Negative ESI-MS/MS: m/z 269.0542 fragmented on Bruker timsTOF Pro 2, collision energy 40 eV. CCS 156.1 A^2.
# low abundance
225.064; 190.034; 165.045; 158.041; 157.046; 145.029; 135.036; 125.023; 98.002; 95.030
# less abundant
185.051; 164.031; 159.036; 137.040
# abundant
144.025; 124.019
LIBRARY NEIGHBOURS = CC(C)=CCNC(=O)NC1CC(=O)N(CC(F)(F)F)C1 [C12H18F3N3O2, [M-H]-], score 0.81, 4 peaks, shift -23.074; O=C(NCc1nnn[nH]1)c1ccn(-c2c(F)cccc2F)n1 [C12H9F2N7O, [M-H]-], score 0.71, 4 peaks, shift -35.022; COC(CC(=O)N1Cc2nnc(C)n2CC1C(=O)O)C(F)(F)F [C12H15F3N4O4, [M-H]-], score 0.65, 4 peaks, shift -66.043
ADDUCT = [M-H]-
CANDIDATE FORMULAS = C10H6N8O2 (+0.4 ppm), C12H9F3N2O2 (-0.5 ppm), C12H12F2N2OS (-8.8 ppm); 35 CHNOPSFCl formulas within 10 ppm
FORMULA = C12H9F3N2O2
PRECURSOR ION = C12H8F3N2O2-
FRAGMENTS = 185.051 C11H6FN2-, 159.036 C9H4FN2-, 158.041 C10H5FN-
SMILES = Cc1nn(-c2cccc(F)c2)c(C(F)F)c1C(=O)O
NAME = 5-(difluoromethyl)-1-(3-fluorophenyl)-3-methyl-1H-pyrazole-4-carboxylic acid
